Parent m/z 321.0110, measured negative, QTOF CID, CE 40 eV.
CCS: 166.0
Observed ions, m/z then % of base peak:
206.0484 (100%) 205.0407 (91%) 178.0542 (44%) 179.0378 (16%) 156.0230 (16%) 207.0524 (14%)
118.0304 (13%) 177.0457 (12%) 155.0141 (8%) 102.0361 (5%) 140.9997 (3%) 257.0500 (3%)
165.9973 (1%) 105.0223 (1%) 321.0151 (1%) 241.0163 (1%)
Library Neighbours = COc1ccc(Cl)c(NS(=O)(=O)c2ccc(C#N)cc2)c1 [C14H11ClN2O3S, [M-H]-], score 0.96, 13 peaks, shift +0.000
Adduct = [M-H]-
Candidate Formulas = C14H11ClN2O3S (+1.2 ppm), C10H9F6O3P (-3.3 ppm), C9H5F3N4O6 (+6.7 ppm); 103 CHNOPSFCl formulas within 10 ppm
Formula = C14H11ClN2O3S
Groups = methoxy; aniline nitrogen; nitrile; sulfonamide; benzene ring; aryl chloride
Smiles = COc1ccc(Cl)c(NS(=O)(=O)c2ccccc2C#N)c1
Name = N-(2-chloro-5-methoxyphenyl)-2-cyanobenzene-1-sulfonamide
